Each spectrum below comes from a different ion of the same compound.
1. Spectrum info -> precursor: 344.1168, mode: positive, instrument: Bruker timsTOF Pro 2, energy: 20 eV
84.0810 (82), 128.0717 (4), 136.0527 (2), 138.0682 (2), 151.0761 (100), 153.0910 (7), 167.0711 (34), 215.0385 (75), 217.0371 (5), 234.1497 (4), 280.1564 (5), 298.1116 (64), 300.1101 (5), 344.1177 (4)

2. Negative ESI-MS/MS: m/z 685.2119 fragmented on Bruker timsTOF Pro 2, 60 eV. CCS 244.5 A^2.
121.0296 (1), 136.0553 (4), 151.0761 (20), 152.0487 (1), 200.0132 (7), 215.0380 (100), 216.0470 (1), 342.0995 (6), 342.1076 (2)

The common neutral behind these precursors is 343.1095 from 344.1168 as [M+H]+, 343.1096 from 685.2119 as [2M-H]-.
Molecular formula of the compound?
C15H21NO6S
Which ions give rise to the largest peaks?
from the [M+H]+ precursor, 298.1116 C14H20NO4S+, 215.0385 C9H11O4S+, 153.0910 C9H13O2+, 151.0761 C9H11O2+, 84.0810 C5H10N+
Structure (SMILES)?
COc1cc(C)c(S(=O)(=O)N2CCCCC2C(=O)O)cc1OC
Which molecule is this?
1-(4,5-dimethoxy-2-methylbenzenesulfonyl)piperidine-2-carboxylic acid
